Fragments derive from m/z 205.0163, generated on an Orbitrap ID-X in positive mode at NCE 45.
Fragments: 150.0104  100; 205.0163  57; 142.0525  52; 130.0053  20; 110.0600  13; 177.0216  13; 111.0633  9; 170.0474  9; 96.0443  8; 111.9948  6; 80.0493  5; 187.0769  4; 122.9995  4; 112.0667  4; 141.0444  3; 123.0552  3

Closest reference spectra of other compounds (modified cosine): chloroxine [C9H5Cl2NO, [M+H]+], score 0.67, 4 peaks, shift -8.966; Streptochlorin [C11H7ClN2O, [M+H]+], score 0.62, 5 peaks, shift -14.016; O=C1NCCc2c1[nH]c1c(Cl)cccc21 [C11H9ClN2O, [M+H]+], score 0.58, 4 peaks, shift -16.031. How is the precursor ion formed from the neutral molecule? [M+H-H2O]+. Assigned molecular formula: C10H7ClN2O2. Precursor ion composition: C10H6ClN2O+. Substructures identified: carboxylic acid, pyridine, aryl chloride. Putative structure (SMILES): O=C(O)c1cccn1-c1ncccc1Cl.
